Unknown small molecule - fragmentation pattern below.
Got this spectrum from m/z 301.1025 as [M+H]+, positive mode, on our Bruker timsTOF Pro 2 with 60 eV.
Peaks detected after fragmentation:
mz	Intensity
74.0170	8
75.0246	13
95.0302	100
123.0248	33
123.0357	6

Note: [M+H]+ assumed; M = 301.1025 - 1.0073 = 300.0952 Da.
Formula: C13H17FN2O3S, +2.8 ppm, RDBE 6 (one of 47 candidates at 10 ppm).
Given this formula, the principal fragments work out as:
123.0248 C7H4FO+, loss of C6H14N2O2S
95.0302 C6H4F+, loss of C7H14N2O3S
Annotation: CCNS(=O)(=O)C1CCN(C(=O)c2ccc(F)cc2)C1, C13H17FN2O3S
